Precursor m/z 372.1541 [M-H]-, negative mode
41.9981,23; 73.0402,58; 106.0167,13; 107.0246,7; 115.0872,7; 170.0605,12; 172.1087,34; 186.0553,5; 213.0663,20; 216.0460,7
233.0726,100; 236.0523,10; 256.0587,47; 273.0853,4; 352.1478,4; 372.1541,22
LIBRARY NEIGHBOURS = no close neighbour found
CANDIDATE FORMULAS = C17H22F3N3O3 (+0.1 ppm), C12H20FN9O4 (-2.3 ppm), C14H24ClN7O3 (-4.1 ppm); 41 CHNOPSFCl formulas within 5 ppm
FORMULA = C17H22F3N3O3
PRECURSOR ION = C17H21F3N3O3-
FRAGMENTS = 256.0587 C12H9F3NO2-; 172.1087 C7H14N3O2-; 73.0402 C2H5N2O-
DIAGNOSTIC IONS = 41.9981 = cyanate
SMILES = CC(C)(C)NC(=O)NC(=O)CNC1Cc2ccccc2OC1C(F)(F)F
INSTRUMENT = Orbitrap ID-X
COLLISION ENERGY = stepped or merged NCE 20/30/60
